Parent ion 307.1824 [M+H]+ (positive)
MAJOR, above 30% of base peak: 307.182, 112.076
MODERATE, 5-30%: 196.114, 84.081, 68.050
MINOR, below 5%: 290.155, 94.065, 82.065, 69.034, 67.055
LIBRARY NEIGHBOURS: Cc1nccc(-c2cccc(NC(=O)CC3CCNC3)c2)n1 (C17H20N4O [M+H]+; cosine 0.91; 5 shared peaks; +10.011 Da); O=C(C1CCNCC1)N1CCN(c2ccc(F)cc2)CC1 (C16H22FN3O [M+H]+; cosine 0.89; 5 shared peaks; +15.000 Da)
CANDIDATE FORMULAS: C17H23FN2O2 (+2.5 ppm), C15H28FO3P (-2.9 ppm), C20H22N2O (+6.2 ppm), C14H27FN2O2S (-8.5 ppm), C12H21F3N6 (-9.3 ppm); 17 CHNOPSFCl formulas within 10 ppm
FORMULA: C17H23FN2O2
FRAGMENTS: 196.114 C11H15FNO+; 112.076 C6H10NO+; 84.081 C5H10N+; 69.034 C4H5O+; 68.050 C4H6N+
DIAGNOSTIC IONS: 84.081 = tetrahydropyridinium (piperidine type)
GROUPS: amide, secondary amine, benzene ring, piperidine, pyrrolidine, aryl fluoride
SMILES: c1(OC2CCN(C(=O)CC3CCNC3)CC2)cccc(F)c1
NAME: 1-[4-(3-fluorophenoxy)piperidin-1-yl]-2-[(3S)-pyrrolidin-3-yl]ethan-1-one
INSTRUMENT: Bruker timsTOF Pro 2
COLLISION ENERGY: stepped 20/40/60 eV
CCS: 181.0
